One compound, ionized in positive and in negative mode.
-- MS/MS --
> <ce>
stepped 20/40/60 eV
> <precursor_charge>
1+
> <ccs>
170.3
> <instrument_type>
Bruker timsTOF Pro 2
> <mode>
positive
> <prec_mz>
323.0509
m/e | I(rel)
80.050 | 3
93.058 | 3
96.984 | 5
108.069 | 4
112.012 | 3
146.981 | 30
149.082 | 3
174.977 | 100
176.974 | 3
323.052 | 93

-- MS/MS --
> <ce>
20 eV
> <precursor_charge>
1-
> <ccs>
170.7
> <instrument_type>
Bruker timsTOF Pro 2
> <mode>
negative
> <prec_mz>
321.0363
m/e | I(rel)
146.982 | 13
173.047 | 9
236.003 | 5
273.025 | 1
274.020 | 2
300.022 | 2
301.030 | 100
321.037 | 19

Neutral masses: 322.0436 from 323.0509 as [M+H]+, 322.0436 from 321.0363 as [M-H]-.
1. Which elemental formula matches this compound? C14H9ClF2N4O
2. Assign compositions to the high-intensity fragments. from the [M-H]- precursor, 301.030 C14H7ClFN4O-, 173.047 C8H5N4O-, 146.982 C6H2ClF2-
3. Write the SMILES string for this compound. c1c(F)c(C(=O)Nc2nnc3cc(C)ccn23)cc(F)c1Cl
4. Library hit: 4-chloro-2,5-difluoro-N-{7-methyl-[1,2,4]triazolo[4,3-a]pyridin-3-yl}benzamide
